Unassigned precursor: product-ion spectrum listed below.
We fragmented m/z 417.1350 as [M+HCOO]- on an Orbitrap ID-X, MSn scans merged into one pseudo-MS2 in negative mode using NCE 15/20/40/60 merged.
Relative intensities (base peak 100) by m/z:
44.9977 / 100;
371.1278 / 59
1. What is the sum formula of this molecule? C19H21ClN4O2
2. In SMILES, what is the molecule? CNc1ccc(Cl)c(C(=O)NC2CCN(C(=O)c3ccncc3)CC2)c1
